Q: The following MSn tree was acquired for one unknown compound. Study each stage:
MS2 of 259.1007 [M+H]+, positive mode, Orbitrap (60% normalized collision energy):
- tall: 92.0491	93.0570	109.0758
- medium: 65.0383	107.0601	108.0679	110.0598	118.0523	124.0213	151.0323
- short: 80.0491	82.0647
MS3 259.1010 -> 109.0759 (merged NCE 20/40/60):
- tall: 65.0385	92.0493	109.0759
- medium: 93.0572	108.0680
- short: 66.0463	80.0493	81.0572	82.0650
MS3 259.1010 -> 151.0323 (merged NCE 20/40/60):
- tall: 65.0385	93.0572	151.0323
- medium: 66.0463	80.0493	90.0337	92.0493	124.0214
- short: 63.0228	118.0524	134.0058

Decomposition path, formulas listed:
C13H15N4S+ -(C7H6N2S)-> C6H9N2+
C13H15N4S+ -(C6H8N2)-> C7H7N2S+
Question: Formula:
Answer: C13H14N4S
Question: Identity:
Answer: 1,3-bis(4-aminophenyl)thiourea
Question: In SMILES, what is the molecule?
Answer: Nc1ccc(N=C(S)Nc2ccc(N)cc2)cc1
